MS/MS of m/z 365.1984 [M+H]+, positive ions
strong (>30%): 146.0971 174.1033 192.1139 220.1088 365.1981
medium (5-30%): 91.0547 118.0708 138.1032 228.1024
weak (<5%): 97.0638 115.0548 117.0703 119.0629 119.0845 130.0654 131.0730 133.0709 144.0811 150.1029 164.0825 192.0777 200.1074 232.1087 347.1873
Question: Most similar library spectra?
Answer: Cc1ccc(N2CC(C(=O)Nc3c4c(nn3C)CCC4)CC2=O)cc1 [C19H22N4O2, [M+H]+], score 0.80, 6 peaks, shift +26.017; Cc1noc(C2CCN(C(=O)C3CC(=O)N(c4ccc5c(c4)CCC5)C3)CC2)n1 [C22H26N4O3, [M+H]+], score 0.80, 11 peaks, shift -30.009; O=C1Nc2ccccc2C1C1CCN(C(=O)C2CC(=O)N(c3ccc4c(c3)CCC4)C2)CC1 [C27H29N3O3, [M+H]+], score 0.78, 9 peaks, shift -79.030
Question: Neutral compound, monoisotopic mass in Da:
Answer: 364.1899
Question: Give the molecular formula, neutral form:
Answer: C21H24N4O2
Question: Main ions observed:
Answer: 220.1088 C11H14N3O2+, 192.1139 C10H14N3O+, 146.0971 C10H12N+
Question: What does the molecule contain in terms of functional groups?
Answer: amide, lactam, benzene ring, pyrazole
Question: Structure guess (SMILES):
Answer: Cc1c(C2CC2)n[nH]c1NC(=O)C1CC(=O)N(c2ccc3c(c2)CCC3)C1
Question: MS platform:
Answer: Bruker timsTOF Pro 2
Question: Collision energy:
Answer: 20/40/60 eV combined
Question: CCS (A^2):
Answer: 196.9
